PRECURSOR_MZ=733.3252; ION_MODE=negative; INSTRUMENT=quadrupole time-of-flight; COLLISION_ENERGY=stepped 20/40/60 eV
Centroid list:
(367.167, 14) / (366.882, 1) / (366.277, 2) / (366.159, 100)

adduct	[2M-H]-
neutral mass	367.1644
formula	C19H21N5O3
precursor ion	C38H41N10O6-
fragments	366.159 C19H20N5O3-
